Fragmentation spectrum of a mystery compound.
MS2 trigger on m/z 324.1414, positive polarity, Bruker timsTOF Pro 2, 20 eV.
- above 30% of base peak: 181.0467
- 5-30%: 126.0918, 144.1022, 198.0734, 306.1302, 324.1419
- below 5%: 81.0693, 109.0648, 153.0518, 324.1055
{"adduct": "[M+H]+", "formula": "C17H19F2NO3", "smiles": "O=C(O)C1CCC(NC(=O)C2CC2c2c(F)cccc2F)CC1", "name": "4-[2-(2,6-difluorophenyl)cyclopropaneamido]cyclohexane-1-carboxylic acid"}
